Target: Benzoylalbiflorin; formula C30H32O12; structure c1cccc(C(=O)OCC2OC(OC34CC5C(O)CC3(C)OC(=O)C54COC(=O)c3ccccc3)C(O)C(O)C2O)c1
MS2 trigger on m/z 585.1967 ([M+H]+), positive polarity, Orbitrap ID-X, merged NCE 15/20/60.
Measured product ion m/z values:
105.033 = 100
319.117 = 44
197.081 = 39
267.086 = 23
301.107 = 17
95.049 = 15
249.076 = 14
133.065 = 9
151.075 = 9
81.033 = 8
105.070 = 7
121.065 = 6
